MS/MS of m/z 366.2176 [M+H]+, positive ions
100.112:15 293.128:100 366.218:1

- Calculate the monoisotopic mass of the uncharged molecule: 365.2103
- Formulas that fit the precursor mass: C22H27N3O2 (0.0 ppm), C13H29FN7O2P (-0.3 ppm), C14H29ClFN7O (-0.8 ppm); 16 CHNOPSFCl formulas within 5 ppm
- Formula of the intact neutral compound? C22H27N3O2
- What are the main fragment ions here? 293.128 C18H17N2O2+; 100.112 C6H14N+
- In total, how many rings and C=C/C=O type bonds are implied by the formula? 11
- Class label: Diazanaphthalenes / Benzodiazines
- Tentative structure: O(C)c1ccc(Cc2nc3ccccc3n(CCN(CC)CC)c2=O)cc1
- Proper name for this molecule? Caroverine
- Instrument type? Orbitrap ID-X
- Energy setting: NCE 30
